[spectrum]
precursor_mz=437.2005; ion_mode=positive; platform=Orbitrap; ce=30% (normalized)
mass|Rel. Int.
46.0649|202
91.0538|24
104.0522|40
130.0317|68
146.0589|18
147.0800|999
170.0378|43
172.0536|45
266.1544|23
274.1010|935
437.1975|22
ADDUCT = [M+H]+
NEUTRAL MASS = 436.1933
PRECURSOR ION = C24H29N4O2S+
FRAGMENTS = 274.1010 C14H16N3OS+; 172.0536 C6H10N3OS+; 170.0378 C6H8N3OS+; 147.0800 C10H11O+; 104.0522 C4H10NS+
DIAGNOSTIC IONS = 91.0538 = benzyl/tropylium
FORMULA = C24H28N4O2S
RDBE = 13
GROUPS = amide; aniline nitrogen; thioether; benzene ring
SMILES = CC(C)c1ccc(C(=O)NC(Cc2ccccc2)c2nnc(N3CCSCC3)o2)cc1
